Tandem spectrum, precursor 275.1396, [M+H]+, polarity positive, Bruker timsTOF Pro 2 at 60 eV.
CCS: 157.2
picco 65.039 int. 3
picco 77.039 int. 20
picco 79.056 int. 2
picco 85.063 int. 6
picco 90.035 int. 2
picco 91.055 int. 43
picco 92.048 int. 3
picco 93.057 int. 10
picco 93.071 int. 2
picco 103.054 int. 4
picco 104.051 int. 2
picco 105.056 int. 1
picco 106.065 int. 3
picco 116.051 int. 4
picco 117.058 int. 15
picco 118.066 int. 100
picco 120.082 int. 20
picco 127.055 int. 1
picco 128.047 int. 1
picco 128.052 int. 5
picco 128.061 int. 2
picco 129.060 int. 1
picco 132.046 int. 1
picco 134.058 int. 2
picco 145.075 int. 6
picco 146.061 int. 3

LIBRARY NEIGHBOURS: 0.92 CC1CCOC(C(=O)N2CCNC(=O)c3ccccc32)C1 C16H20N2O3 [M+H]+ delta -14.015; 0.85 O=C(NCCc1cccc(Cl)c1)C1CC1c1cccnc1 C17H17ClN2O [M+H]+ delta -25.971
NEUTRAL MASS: 274.1317
FORMULA: C15H18N2O3
PRECURSOR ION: C15H19N2O3+
SMILES: CC1CCOC1C(=O)N1CCNC(=O)c2ccccc21
